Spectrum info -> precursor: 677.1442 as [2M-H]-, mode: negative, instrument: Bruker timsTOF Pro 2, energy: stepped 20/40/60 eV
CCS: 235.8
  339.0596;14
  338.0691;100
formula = C13H16F3NO4S
groups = phenol; sulfonamide; benzene ring; trifluoromethyl
smiles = O=S(=O)(NCC1CCCOC1)c1cc(O)cc(C(F)(F)F)c1
